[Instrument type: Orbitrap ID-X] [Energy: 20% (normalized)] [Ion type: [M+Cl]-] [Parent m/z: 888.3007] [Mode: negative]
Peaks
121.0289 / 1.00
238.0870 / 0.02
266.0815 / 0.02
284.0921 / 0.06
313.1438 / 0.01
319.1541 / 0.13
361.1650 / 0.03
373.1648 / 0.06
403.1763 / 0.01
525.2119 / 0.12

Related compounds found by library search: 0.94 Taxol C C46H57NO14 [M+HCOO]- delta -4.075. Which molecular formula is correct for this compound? C47H51NO14. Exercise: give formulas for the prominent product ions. 319.1541 C18H23O5-, 284.0921 C16H14NO4-, 121.0289 C7H5O2-. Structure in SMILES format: CC(=O)OC1C(=O)C2(C)C(O)CC3OCC3(OC(C)=O)C2C(OC(=O)c2ccccc2)C2(O)CC(OC(=O)C(O)C(NC(=O)c3ccccc3)c3ccccc3)C(C)=C1C2(C)C. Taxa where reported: Taxus cuspidata, Taxus baccata, Taxus brevifolia, Taxus wallichiana, among others.
